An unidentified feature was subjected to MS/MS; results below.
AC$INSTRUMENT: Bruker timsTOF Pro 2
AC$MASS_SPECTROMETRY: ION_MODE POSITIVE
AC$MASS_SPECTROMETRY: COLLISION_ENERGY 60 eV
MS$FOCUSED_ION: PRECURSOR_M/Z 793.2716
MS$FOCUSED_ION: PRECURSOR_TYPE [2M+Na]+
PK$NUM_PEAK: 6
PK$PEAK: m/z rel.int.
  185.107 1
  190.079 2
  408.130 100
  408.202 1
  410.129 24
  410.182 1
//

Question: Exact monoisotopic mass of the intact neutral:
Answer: 385.1404
Question: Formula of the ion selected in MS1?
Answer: C34H48Cl2N6NaO10+
Question: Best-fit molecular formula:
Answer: C17H24ClN3O5
Question: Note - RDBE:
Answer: 7
Question: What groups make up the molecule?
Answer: carboxylic acid, amide, pyridine, morpholine, aryl chloride
Question: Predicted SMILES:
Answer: O=C(COCC1CN(c2ncc(C(=O)O)cc2Cl)CC(C)(C)O1)N(C)C
